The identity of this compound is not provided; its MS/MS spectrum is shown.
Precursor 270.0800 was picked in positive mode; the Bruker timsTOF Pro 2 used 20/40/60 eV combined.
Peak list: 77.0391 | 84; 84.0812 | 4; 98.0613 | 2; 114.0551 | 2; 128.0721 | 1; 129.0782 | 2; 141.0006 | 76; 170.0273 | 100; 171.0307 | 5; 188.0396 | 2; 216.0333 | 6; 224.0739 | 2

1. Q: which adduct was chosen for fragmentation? [M+H]+
2. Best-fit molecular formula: C12H15NO4S
3. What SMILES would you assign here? O=C(O)CN(CC1CC1)S(=O)(=O)c1ccccc1
